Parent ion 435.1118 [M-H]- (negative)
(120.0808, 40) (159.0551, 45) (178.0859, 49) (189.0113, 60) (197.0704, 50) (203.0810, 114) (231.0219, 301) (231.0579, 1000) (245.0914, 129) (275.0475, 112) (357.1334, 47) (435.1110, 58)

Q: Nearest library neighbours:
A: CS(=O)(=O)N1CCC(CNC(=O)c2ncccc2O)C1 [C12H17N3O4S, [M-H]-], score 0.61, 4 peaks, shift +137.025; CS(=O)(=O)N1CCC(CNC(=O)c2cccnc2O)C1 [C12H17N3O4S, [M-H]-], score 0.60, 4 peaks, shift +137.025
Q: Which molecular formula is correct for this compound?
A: C22H20N4O4S
Q: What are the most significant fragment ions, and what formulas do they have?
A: 245.0914 C13H13N2O3-, 231.0219 C11H7N2O2S-, 189.0113 C9H5N2OS-
Q: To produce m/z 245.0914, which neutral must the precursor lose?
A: C9H6N2OS
Q: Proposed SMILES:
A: O=C(CCSc1nc(=O)c2ccccc2[nH]1)NC(Cc1c[nH]c2ccccc12)C(=O)O
Q: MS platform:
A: Orbitrap ID-X
Q: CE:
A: NCE 20
